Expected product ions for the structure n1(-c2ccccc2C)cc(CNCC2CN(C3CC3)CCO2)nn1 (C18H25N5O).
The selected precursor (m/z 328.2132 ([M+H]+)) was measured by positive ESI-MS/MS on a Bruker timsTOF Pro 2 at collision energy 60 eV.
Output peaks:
79.055:4 C6H7+ / 80.051:6 C5H6N+ / 84.082:4 C5H10N+ / 91.055:42 C7H7+ / 96.082:7 C6H10N+ / 107.074:10 C7H9N+ / 111.070:5 C6H9NO+ / 115.055:5 / 117.057:27 / 117.071:6 / 118.065:32 / 120.082:11 C8H10N+ / 128.063:5 / 129.071:4 / 130.066:99 / 131.073:100 / 143.074:14 / 144.081:26 / 146.096:5 / 159.091:12
